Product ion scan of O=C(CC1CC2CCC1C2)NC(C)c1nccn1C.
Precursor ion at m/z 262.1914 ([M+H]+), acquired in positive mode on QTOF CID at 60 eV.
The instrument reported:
strong, >30%: [109.077 [C6H9N2+]]
medium, 5-30%: [81.046 [C4H5N2+],83.061 [C4H7N2+],95.086 [C7H11+]]
weak, <5%: [81.070 [C6H9+],82.066 [C5H8N+]]
CCS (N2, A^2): 167.6
